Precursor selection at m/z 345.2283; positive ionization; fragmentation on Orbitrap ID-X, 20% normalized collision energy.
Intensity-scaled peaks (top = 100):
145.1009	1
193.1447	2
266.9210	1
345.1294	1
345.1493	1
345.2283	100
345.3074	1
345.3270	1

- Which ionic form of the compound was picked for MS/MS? [M+H]+
- Predicted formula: C19H28N4O2
- Proposed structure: CN1CCN(c2ccnc(NC(=O)C3CC3C3CCOCC3)c2)CC1
